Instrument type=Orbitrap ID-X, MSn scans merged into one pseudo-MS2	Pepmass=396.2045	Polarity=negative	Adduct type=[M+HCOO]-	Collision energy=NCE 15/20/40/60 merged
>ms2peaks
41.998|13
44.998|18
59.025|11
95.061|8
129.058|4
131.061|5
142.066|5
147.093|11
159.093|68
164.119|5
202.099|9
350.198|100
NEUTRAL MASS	351.2059
CANDIDATE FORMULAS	C20H25N5O (+1.1 ppm), C12H26F5N5O (+1.6 ppm), C19H30ClN3O (-4.1 ppm), C19H29NO5 (+4.9 ppm); 13 CHNOPSFCl formulas within 5 ppm
FORMULA	C20H25N5O
PRECURSOR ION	C21H26N5O3-
DIAGNOSTIC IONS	41.998 = cyanate
SMILES	Cc1n[nH]c(C)c1C1CCCN1C(=O)NCCc1c[nH]c2ccccc12
NAME	2-(3,5-dimethyl-1H-pyrazol-4-yl)-N-[2-(1H-indol-3-yl)ethyl]pyrrolidine-1-carboxamide
